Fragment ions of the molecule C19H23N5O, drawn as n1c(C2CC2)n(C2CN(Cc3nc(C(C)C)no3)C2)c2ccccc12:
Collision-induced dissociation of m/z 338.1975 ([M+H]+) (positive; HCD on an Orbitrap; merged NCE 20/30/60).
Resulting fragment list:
m/z: 42.0337 55.0289 56.0493 68.0493 81.0444 97.0758 110.0711 111.0551 138.0661 180.1132 185.1074 338.1974
Abund: 6 53 35 3 3 20 22 15 5 29 5 100
ann: [C2H4N+] [C2H3N2+] [C3H6N+] [C4H6N+] [C4H5N2+] [C5H9N2+] [C5H8N3+] [C5H7N2O+] [C6H8N3O+] [C9H14N3O+] [C12H13N2+] [C19H24N5O+]
